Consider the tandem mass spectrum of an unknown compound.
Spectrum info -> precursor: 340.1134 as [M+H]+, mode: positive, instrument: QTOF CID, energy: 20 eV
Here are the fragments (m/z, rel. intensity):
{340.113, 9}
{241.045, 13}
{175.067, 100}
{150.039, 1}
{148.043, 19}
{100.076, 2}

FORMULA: C15H18FN3O3S
SMILES: CCNC(=O)CCS(=O)(=O)Cc1ccn(-c2cccc(F)c2)n1
